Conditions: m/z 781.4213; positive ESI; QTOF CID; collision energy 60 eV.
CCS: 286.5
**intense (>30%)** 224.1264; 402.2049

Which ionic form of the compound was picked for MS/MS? [2M+Na]+. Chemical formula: C24H29NO3. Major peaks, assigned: 402.2049 C24H29NNaO3+, 224.1264 C10H19NNaO3+. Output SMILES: CCOC(CC(=O)NCC1CC2c3ccccc3C1c1ccccc12)OCC. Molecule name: 3,3-diethoxy-N-({tetracyclo[6.6.2.0^{2,7}.0^{9,14}]hexadeca-2,4,6,9,11,13-hexaen-15-yl}methyl)propanamide.
